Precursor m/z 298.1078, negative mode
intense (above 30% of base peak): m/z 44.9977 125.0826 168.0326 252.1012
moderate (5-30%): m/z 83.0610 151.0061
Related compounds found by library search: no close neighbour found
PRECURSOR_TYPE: [M+HCOO]-
Formulas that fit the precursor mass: C11H16ClN5 (+0.7 ppm), C6H13F2N7O2 (-1.1 ppm), C11H15F4NO (+2.5 ppm); 8 CHNOPSFCl formulas within 5 ppm
What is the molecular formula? C11H16ClN5
Which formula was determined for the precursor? C12H17ClN5O2-
What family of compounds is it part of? Organonitrogen compounds / Guanidines
SMILES: CC(C)N=C(N)N=C(N)Nc1ccc(Cl)cc1
Identify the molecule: chlorguanide
Instrument: Orbitrap ID-X
CE: 15% (normalized)
